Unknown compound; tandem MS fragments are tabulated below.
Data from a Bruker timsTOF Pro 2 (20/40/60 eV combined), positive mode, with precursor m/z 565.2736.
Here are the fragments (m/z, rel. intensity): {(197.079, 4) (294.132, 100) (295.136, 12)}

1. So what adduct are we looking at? [2M+Na]+
2. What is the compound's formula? C13H21NO5
3. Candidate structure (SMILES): CC(OCC1CCCO1)C(=O)N1CCCC1C(=O)O
